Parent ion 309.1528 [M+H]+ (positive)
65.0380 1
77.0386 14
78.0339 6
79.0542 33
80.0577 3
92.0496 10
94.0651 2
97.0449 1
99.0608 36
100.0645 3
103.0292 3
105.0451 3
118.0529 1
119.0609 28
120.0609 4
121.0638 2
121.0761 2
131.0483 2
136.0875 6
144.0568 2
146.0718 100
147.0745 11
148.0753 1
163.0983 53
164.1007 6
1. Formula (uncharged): C15H18F2N4O
2. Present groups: amide; pyrimidine
3. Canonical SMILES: Cc1[nH]c2ncnc(NC(=O)C3CCC(F)(F)CC3)c2c1C
4. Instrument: Bruker timsTOF Pro 2
5. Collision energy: 60 eV
6. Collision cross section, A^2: 171.5
